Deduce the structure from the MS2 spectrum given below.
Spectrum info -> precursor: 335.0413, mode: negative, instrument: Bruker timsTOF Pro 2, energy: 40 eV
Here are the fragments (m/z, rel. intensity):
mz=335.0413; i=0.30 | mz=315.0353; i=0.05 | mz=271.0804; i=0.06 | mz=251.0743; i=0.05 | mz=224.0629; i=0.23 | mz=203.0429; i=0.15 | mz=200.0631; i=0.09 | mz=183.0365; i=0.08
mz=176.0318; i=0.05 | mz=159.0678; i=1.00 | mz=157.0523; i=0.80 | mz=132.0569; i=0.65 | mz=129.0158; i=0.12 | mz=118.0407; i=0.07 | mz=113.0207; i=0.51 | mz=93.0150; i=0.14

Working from [M-H]-: M = 335.0413 + 1.0073 = 336.0486 Da.
formula_candidates=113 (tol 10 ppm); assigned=C14H10F2N4O2S; error=-2.0 ppm; rdbe=11
Working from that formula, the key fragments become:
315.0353 C14H8FN4O2S-, loss of hydrogen fluoride (FH)
159.0678 C8H7N4-, loss of C6H2F2O2S
157.0523 C8H5N4-, loss of C6H4F2O2S
113.0207 C6H3F2-, loss of C8H6N4O2S
93.0150 C6H2F-, loss of C8H7FN4O2S
Assigned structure O=S(=O)(Nc1cccnc1-n1cccn1)c1cc(F)ccc1F; molecular formula C14H10F2N4O2S.
